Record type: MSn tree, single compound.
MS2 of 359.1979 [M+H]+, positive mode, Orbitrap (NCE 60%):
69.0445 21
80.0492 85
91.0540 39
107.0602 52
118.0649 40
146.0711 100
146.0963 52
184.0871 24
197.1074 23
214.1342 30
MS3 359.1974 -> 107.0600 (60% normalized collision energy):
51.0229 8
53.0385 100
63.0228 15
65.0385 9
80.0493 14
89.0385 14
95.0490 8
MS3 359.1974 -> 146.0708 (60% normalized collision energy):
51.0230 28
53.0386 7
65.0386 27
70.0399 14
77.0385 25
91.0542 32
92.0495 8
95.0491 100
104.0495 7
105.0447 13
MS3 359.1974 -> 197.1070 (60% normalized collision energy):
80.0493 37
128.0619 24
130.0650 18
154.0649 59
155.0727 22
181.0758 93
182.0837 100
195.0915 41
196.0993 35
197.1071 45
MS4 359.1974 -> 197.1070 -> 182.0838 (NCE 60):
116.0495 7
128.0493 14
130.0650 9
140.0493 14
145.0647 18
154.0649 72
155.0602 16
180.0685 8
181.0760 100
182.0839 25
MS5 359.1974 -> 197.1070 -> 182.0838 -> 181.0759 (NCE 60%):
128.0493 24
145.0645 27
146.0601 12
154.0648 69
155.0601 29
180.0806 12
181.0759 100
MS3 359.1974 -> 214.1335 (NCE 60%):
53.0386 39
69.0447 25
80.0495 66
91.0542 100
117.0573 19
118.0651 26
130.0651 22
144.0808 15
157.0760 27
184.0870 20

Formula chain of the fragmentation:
C21H23N6+ -(C15H16N4)-> C6H7N2+
C21H23N6+ -(C13H15N3)-> C8H8N3+
C21H23N6+ -(C8H10N4)-> C13H13N2+ -(CH3)-> C12H10N2+ -(H)-> C12H9N2+
C21H23N6+ -(C8H7N3)-> C13H16N3+
1. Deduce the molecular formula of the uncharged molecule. C21H22N6
2. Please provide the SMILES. CCc1c(NCc2ncnn2-c2ccccc2)cnn1-c1ccccc1C
3. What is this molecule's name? 5-ethyl-1-(2-methylphenyl)-N-[(1-phenyl-1H-1,2,4-triazol-5-yl)methyl]-1H-pyrazol-4-amine
